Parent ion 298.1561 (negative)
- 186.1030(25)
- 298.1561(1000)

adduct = [M-H]-
neutral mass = 299.1634
formula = C17H21N3O2
smiles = Cc1cccc(Cn2nccc2NC(=O)C2CCOCC2)c1
instrument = Orbitrap ID-X
collision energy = NCE 20%
